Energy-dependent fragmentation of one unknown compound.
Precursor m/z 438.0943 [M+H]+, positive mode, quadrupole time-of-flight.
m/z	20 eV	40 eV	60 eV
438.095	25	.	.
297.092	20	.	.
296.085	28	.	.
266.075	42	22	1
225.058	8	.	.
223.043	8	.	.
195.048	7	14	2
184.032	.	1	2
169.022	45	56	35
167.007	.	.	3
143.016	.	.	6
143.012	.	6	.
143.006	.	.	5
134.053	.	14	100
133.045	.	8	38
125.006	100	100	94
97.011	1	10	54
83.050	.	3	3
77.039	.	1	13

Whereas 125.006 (C6H5OS+) is the most intense fragment under gentle conditions, 134.053 (C9H7F+) prevails under harsh ones.
1. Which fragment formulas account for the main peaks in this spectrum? 296.085 C15H16ClFNO2+, 266.075 C14H14ClFNO+, 195.048 C10H11O2S+, 169.022 C9H7ClF+, 134.053 C9H7F+, 133.045 C9H6F+, 125.006 C6H5OS+, 97.011 C5H5S+
2. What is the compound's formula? C21H21ClFNO4S
3. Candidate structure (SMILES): O=C(NC1CC1c1ccc(Cl)c(F)c1)C1(S(=O)(=O)c2ccccc2)CCOCC1
